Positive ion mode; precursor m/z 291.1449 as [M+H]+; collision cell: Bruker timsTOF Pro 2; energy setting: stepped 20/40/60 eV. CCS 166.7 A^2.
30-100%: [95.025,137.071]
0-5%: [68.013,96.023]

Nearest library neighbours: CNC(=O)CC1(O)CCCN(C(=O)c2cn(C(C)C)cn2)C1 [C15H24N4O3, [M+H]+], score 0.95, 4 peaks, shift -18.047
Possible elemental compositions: C14H18N4O3 (-0.9 ppm), C9H19ClN8O (+2.0 ppm), C11H19FN4O4 (-4.9 ppm), C12H15FN8 (-9.5 ppm); 20 CHNOPSFCl formulas within 10 ppm
Molecular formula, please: C14H18N4O3
Suggested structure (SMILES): CCCn1cc(C(=O)N(C2CC2)C2CC(=O)NC2=O)cn1
